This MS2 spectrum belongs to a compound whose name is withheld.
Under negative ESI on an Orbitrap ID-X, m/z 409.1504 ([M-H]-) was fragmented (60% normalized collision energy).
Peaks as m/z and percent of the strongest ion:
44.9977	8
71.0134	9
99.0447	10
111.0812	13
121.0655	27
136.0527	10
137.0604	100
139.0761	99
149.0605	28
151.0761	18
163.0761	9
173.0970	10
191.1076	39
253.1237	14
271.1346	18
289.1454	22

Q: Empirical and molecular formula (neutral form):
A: C20H26O9
Q: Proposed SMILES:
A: CC1=CC(=O)C(O)C2(C)C1CC1OC(=O)C(O)C3(O)C(C)C(O)C4(O)OCC13C42
Q: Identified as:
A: 13,21-dihydroeurycomanone
